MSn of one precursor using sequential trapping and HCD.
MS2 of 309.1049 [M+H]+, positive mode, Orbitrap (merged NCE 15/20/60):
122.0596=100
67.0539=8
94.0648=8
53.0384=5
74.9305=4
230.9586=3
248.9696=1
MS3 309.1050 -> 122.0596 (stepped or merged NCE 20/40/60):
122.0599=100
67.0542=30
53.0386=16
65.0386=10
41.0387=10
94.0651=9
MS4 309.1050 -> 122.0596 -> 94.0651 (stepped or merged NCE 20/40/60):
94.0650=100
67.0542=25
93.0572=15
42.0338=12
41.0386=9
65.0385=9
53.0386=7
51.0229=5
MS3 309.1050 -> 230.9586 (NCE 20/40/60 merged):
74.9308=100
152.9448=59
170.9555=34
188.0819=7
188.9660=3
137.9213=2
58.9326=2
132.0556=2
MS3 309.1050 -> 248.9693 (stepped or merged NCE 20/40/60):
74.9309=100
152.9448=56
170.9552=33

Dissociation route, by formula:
C15H15F2N2O3+ -(C8H7F2NO2)-> C7H8NO+ -(CO)-> C6H8N+
What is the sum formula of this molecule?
C15H14F2N2O3
Putative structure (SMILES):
Cc1cc(C(=O)NC(C(=O)O)c2cc(F)ccc2F)c(C)[nH]1
